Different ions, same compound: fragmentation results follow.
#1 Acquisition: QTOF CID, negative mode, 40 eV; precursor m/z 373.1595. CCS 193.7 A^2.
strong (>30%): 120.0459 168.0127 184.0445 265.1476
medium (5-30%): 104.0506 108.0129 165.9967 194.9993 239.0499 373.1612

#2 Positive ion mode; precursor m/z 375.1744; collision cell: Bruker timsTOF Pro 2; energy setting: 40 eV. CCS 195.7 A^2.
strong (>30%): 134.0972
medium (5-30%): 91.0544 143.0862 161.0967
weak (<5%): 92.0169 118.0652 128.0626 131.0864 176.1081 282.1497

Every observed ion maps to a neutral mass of 374.1668 from 373.1595 as [M-H]-; 374.1671 from 375.1744 as [M+H]+.
FORMULA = C20H26N2O3S
FRAGMENTS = from the [M-H]- precursor, 265.1476 C18H19NO-; 184.0445 C8H10NO2S-; 168.0127 C7H6NO2S-; 120.0459 C7H6NO-; 104.0506 C7H6N-
SMILES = CC(C)Cc1ccccc1C(=O)NCc1ccc(S(=O)(=O)N(C)C)cc1
NAME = N-{[4-(dimethylsulfamoyl)phenyl]methyl}-2-(2-methylpropyl)benzamide
